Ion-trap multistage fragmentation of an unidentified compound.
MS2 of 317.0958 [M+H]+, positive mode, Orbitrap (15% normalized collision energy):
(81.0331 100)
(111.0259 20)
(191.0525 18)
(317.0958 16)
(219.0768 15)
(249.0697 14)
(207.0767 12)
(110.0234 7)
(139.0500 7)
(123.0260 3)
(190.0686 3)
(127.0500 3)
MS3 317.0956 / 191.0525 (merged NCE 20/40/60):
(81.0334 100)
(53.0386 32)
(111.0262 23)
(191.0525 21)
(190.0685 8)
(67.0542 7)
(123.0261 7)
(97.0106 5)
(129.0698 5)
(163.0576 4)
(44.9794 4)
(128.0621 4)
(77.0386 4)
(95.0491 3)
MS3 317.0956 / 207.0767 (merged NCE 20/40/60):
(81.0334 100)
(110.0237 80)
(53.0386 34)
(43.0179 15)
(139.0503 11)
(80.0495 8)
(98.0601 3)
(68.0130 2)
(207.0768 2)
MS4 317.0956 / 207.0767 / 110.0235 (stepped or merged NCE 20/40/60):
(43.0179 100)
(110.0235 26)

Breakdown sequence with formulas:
C16H17N2O3S+, minus C5H6N2O2 gives C11H11OS+
C16H17N2O3S+, minus C6H6S gives C10H11N2O3+, minus C5H7NO gives C5H4NO2+
Determine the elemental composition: C16H16N2O3S
Proposed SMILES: Cc1oncc1C(=O)N(CCc1cccs1)Cc1ccoc1
